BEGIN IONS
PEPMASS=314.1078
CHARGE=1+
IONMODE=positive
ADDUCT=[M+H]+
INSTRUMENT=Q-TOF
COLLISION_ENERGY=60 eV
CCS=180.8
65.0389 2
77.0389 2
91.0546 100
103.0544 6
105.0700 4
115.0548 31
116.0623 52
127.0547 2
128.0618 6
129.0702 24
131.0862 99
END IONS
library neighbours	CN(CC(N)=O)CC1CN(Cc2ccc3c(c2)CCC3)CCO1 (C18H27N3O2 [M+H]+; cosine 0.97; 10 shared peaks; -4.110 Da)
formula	C15H15N5OS
fragments	131.0862 C10H11+, 129.0702 C10H9+, 116.0623 C9H8+, 115.0548 C9H7+, 105.0700 C8H9+, 103.0544 C8H7+, 91.0546 C7H7+
diagnostic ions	91.0546 = benzyl/tropylium
smiles	c1ncn(Cc2nnc(SCc3ccc4c(c3)CCC4)o2)n1
